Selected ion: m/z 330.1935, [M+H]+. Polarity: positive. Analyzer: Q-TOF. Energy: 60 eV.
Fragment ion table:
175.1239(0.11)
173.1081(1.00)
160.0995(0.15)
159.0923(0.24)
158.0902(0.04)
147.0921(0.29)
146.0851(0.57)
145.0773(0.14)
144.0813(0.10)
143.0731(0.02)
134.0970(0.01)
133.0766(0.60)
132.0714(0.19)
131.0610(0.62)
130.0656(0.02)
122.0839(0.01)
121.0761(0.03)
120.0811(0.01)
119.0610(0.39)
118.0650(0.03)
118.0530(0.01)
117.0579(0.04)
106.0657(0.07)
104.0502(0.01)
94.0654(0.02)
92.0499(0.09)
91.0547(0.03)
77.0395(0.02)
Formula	C17H23N5O2
Smiles	CC(=O)N1CC(C)CN(Cc2nc(N(C)C)no2)c2ccccc21
